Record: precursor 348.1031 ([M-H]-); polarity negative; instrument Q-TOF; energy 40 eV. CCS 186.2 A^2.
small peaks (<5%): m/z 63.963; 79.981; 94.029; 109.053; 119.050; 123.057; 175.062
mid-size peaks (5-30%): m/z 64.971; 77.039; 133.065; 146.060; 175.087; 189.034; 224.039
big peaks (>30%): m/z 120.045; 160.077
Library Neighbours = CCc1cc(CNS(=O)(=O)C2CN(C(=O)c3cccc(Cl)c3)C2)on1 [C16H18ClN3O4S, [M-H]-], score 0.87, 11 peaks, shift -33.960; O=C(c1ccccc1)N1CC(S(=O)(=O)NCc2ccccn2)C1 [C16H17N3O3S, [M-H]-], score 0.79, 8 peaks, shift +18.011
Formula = C16H19N3O4S
Precursor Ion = C16H18N3O4S-
Smiles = C(=O)(c1ccccc1)N1CC(S(=O)(=O)NCc2cc(CC)no2)C1
